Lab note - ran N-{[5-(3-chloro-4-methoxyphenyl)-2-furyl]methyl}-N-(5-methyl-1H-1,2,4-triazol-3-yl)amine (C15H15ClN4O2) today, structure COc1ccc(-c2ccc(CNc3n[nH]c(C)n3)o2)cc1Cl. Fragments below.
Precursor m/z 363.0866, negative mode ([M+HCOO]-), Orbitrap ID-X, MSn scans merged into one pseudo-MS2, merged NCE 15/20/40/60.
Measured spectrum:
strong (over 30%):
96.044,125.988,183.022,317.080
medium (5 to 30%):
44.998,97.052,123.068,126.996,147.068,153.983,173.047,175.062
weak (up to 5%):
163.099,167.998,238.086,265.073
